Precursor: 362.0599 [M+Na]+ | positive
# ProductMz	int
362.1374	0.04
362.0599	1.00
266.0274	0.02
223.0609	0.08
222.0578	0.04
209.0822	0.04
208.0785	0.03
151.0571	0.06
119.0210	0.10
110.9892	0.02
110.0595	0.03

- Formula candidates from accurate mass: C19H11F2NO3 (-0.1 ppm), C16H16Cl2FN3 (+0.4 ppm), C15H10FN7S (+1.3 ppm), C14H17N3O3S2 (-1.3 ppm); 45 CHNOPSFCl formulas within 5 ppm
- Deduce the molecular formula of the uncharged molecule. C14H17N3O3S2
- Groups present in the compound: sulfonamide; piperidine; thiophene; pyrimidine
- Proposed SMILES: Cc1ccc(S(=O)(=O)N2CCCC(Oc3ncccn3)C2)s1
- Instrument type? Orbitrap ID-X
- Energy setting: NCE 20%
